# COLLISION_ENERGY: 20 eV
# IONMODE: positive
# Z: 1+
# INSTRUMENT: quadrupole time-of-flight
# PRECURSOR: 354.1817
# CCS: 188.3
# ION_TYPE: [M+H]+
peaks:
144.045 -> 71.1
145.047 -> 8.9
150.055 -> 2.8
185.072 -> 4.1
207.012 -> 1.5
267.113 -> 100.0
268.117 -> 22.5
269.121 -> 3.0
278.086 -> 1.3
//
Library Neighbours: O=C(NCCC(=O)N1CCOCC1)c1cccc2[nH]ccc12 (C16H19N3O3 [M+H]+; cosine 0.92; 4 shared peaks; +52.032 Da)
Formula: C20H23N3O3
Fragments: 267.113 C16H15N2O2+, 185.072 C11H9N2O+, 144.045 C9H6NO+
Neutral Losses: C4H9NO (morpholine) to 267.113
Smiles: Cc1ccc(C(CNC(=O)c2ccc3cc[nH]c3c2)N2CCOCC2)o1
